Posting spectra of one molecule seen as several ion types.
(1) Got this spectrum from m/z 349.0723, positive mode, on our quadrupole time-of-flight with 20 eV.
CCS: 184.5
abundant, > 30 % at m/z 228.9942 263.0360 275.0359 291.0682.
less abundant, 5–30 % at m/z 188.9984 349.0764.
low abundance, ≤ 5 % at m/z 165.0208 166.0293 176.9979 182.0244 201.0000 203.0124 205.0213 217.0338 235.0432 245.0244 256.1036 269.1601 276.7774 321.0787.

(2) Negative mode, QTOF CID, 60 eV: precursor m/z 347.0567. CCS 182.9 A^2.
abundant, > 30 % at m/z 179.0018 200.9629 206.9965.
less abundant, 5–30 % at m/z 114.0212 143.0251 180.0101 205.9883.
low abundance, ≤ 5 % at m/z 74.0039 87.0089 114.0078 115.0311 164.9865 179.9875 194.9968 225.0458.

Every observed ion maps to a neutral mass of 348.0650 from 349.0723 as [M+H]+; 348.0640 from 347.0567 as [M-H]-.
- Formula: C14H18Cl2N2O4
- Main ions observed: from the [M+H]+ precursor, 291.0682 C12H17Cl2N2O2+; 275.0359 C11H13Cl2N2O2+; 263.0360 C10H13Cl2N2O2+; 228.9942 C9H7Cl2N2O+; 188.9984 C7H7Cl2N2+
- Deduced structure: c1(Cl)cc(NC(=O)COCC)cc(Cl)c1NC(=O)COCC
